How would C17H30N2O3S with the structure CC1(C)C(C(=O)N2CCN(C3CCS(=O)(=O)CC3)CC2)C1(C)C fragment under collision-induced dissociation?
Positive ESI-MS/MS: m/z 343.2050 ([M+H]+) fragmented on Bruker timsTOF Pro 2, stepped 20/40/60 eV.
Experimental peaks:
97.1018:10 125.0970:100 219.1170:25 343.2058:17
CCS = 189.1
